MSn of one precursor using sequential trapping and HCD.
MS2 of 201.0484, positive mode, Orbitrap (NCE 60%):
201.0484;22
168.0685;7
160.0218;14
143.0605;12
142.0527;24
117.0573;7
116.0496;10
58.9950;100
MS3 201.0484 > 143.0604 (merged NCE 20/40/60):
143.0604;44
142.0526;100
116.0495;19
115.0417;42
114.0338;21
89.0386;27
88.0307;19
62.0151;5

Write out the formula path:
C11H9N2S+ -(C2H2S)-> C9H7N2+
Adduct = [M+H]+
Formula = C11H8N2S
Np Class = Alkaloids > Tryptophan alkaloids
Name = Camalexin
Smiles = c1ccc2c(-c3nccs3)c[nH]c2c1
